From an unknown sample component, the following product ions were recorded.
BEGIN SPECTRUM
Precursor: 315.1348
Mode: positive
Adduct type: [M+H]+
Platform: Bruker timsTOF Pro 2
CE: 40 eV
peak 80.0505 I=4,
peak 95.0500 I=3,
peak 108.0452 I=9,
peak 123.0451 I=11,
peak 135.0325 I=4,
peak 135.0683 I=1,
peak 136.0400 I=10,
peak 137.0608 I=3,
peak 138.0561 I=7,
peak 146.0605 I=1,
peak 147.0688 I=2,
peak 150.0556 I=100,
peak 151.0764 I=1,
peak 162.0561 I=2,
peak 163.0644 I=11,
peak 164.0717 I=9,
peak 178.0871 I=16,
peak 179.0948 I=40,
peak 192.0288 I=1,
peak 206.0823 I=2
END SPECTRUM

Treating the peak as [M+H]+ leaves a neutral of 315.1348 - 1.0073 = 314.1275 Da.
48 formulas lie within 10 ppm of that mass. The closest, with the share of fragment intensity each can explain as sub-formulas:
C10H18N8O2S +0.6 ppm, 99%
C14H19FN2O5 -0.9 ppm, 99%
C17H18N2O4 +2.8 ppm, 99%
C11H19N6O3P +6.0 ppm, 100%
C10H15FN8O3 +7.7 ppm, 100%
Coverage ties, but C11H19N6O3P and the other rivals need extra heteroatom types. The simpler C17H18N2O4 is right (+2.8 ppm; RDBE 10).
Explained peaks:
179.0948 C10H13NO2+, loss of C7H6NO2
178.0871 C10H12NO2+, loss of C7H7NO2
164.0717 C9H10NO2+, loss of C8H9NO2
163.0644 C9H9NO2+, loss of C8H10NO2
150.0556 C8H8NO2+, loss of C9H11NO2
136.0400 C7H6NO2+, loss of C10H13NO2
123.0451 C7H7O2+, loss of C10H12N2O2
So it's COc1ccc2c(c1)N(C(=O)c1cc(C3CC3)no1)CC(C)O2, which fits C17H18N2O4.
FYI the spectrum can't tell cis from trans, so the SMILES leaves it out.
